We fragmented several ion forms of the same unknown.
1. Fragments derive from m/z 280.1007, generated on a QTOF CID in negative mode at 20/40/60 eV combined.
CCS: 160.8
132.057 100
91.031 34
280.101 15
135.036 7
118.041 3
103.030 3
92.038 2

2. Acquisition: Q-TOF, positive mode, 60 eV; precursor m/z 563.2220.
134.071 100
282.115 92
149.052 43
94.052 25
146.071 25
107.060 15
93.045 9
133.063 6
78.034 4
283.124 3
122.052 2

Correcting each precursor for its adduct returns 281.1080 from 280.1007 as [M-H]-, 281.1074 from 563.2220 as [2M+H]+.
{"formula": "C15H12FN5", "fragments": "from the [M-H]- precursor, 135.036 C7H4FN2-, 132.057 C7H6N3-, 118.041 C6H4N3-", "smiles": "N#Cc1c(F)cccc1NCCc1nnc2ccccn12"}
